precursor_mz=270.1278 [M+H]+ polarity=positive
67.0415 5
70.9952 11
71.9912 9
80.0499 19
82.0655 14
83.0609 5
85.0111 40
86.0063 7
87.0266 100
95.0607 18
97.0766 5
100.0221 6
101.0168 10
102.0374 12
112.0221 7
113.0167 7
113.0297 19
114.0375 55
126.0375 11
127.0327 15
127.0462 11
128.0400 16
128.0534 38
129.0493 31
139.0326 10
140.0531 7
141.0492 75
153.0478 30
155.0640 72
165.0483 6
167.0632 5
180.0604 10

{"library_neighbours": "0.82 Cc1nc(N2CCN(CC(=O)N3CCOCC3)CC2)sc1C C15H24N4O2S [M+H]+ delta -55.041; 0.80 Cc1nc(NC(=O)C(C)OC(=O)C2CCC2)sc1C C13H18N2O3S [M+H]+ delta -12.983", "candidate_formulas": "C10H13F2N7 (+1.8 ppm), C12H19N3O2S (+2.7 ppm), C10H21FNO4P (+4.8 ppm), C9H17F2N3O4 (+6.7 ppm); 19 CHNOPSFCl formulas within 10 ppm", "formula": "C12H19N3O2S", "precursor_ion": "C12H20N3O2S+", "fragments": "155.0640 C7H11N2S+, 153.0478 C7H9N2S+, 141.0492 C6H9N2S+, 129.0493 C5H9N2S+, 114.0375 C5H8NS+, 113.0297 C5H7NS+, 95.0607 C5H7N2+, 80.0499 C5H6N+", "smiles": "COC(=O)CN1CCN(c2nc(C)c(C)s2)CC1", "instrument": "Bruker timsTOF Pro 2", "collision_energy": "60 eV", "ccs": "162.9"}
